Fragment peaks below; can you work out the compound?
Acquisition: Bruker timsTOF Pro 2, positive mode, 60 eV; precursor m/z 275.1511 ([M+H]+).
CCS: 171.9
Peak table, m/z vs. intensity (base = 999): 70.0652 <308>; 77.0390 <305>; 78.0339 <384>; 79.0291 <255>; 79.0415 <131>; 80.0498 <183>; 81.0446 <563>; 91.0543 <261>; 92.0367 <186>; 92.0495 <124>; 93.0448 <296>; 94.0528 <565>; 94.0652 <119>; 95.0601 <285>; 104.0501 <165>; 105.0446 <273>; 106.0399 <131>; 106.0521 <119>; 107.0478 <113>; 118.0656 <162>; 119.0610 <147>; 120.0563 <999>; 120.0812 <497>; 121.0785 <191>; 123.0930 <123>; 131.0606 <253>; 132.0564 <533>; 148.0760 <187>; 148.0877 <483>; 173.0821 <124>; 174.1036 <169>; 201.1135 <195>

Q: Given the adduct [M+H]+, what is the neutral mass? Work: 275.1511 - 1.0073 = 274.1438 Da.
Within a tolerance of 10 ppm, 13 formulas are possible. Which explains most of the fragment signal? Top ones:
C11H19FN4O3 -1.1 ppm, 57%
C12H23N2O3P -2.9 ppm, 82%
C14H18N4O2 +3.1 ppm, 98%
C9H19ClN8 +6.2 ppm, 61%
C11H22N4O2S -9.2 ppm, 57%
C14H18N4O2 (+3.1 ppm, RDBE 8) gives the best fit to the product ions.
So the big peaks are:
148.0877 C8H10N3+, loss of C6H9NO2
132.0564 C7H6N3+, loss of C7H13NO2
120.0563 C6H6N3+, loss of C8H13NO2
105.0446 C6H5N2+, loss of C8H14N2O2
81.0446 C4H5N2+, loss of C10H14N2O2
78.0339 C5H4N+, loss of C9H15N3O2
70.0652 C4H8N+, loss of C10H11N3O2; pyrrolinium (proline/pyrrolidine immonium)
Fragment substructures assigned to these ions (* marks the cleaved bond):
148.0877 *c1ccc(N2CCCC2)nn1
81.0446 *c1ccc(*)nn1
70.0652 *N1CCCC1
The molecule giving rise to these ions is C#CC(COC)NC(=O)c1ccc(N2CCCC2)nn1 (C14H18N4O2).
